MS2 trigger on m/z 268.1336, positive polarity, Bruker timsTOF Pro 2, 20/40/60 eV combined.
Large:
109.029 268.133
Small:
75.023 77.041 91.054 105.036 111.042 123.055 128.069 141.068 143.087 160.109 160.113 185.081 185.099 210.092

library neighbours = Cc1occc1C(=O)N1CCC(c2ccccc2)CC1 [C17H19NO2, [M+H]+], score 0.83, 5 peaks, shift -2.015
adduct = [M+H-H2O]+
candidate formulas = C17H19NO3 (+1.4 ppm), C14H20FNO4 (-2.6 ppm), C12H20ClN5O (+4.4 ppm), C12H19F4NO2 (+5.9 ppm), C15H16FN5 (-7.3 ppm); 25 CHNOPSFCl formulas within 10 ppm
formula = C17H19NO3
fragments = 109.029 C6H5O2+
diagnostic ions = 91.054 = benzyl/tropylium
smiles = Cc1ccc(C(=O)N2CC(C)OC(c3ccccc3)C2)o1
name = 2-methyl-4-(5-methylfuran-2-carbonyl)-6-phenylmorpholine
